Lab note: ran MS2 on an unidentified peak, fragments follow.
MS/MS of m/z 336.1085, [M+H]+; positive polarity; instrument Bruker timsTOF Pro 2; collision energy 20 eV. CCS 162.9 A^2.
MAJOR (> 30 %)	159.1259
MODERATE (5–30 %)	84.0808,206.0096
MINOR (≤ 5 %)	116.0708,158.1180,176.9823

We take [M+H]+, so the intact neutral weighs 336.1085 - 1.0073 = 335.1012 Da.
Formula: C14H19F2NO4S, +2.8 ppm, RDBE 5 (one of 71 candidates at 10 ppm).
Fragments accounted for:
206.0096 C7H6F2NO2S+, loss of C7H14O2
159.1259 C8H17NO2+, loss of C6H3F2O2S
158.1180 C8H16NO2+, loss of C6H4F2O2S
84.0808 C5H10N+, loss of C9H10F2O4S
Bond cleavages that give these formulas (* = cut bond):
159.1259 *N1CC(COC)OC(C)(C)C1
158.1180 *N1CC(COC)OC(C)(C)C1
Output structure COCC1CN(S(=O)(=O)c2cccc(F)c2F)CC(C)(C)O1, formula C14H19F2NO4S.
